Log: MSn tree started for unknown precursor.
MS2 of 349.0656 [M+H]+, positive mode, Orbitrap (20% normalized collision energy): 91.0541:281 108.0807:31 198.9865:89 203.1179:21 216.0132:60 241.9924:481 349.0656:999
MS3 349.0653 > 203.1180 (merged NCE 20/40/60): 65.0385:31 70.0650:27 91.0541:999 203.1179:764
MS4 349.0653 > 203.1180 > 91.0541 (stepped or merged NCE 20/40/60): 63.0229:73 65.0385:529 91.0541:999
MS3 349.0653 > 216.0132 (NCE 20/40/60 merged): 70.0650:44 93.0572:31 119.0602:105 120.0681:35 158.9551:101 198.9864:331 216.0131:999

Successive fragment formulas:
C15H18BrN4O+ -(C3H3BrN2)-> C12H15N2O+ -(C5H8N2O)-> C7H7+
C15H18BrN4O+ -(C8H7NO)-> C7H11BrN3+
Question: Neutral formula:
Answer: C15H17BrN4O
Question: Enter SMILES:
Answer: Brc1cnn(CC2CN(C(=O)NCc3ccccc3)C2)c1
